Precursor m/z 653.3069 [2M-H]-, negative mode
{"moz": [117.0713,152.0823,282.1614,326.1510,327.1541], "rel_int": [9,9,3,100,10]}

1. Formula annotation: C18H21N3O3
2. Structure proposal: Cc1nn(C)c(C)c1C(=O)N1CC(C(=O)O)C(c2ccccc2)C1
3. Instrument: Bruker timsTOF Pro 2
4. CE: 40 eV
5. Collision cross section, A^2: 253.6
